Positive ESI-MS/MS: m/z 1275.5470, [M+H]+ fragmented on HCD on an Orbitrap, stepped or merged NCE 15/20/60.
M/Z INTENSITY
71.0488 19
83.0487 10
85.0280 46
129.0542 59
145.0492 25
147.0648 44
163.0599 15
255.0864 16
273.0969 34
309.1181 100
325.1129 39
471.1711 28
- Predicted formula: C56H90O32
- Deduced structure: C=C1CC23CCC4C(C)(C(=O)OC5OC(CO)C(O)C(OC6OC(CO)C(O)C(O)C6O)C5OC5OC(C)C(O)C(O)C5O)CCCC4(C)C2CCC1(OC1OC(CO)C(O)C(OC2OC(CO)C(O)C(O)C2O)C1OC1OC(CO)C(O)C(O)C1O)C3
- Structure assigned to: Rebaudioside n
